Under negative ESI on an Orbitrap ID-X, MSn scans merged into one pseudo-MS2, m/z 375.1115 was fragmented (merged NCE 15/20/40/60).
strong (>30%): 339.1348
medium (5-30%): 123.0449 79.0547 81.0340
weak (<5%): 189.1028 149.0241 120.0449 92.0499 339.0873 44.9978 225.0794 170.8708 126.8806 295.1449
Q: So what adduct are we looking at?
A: [M+Cl]-
Q: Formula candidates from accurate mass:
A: C19H20N2O4 (-0.6 ppm), C7H20F4N8OS (+1.2 ppm), C11H24N4O6S (+1.3 ppm), C12H17F5N6 (-4.1 ppm); 30 CHNOPSFCl formulas within 5 ppm
Q: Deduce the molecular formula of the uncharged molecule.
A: C19H20N2O4
Q: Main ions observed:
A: 339.1348 C19H19N2O4-; 123.0449 C7H7O2-; 79.0547 C6H7-
Q: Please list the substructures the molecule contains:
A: amide, benzene ring, pyrrolidine
Q: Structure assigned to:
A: 4,6-dimethyl-2-oxo-N-[2-(1-pyrrolidinylcarbonyl)phenyl]-2H-pyran-5-carboxamide
Q: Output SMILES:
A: Cc1cc(=O)oc(C)c1C(=O)Nc1ccccc1C(=O)N1CCCC1
